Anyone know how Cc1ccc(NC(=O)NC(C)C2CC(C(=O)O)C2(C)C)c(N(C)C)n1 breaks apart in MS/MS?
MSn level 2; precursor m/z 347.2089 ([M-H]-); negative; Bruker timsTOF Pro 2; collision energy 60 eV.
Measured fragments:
99.0450, 8
135.0805, 12
150.1036, 4
150.1072, 3
170.1190, 100
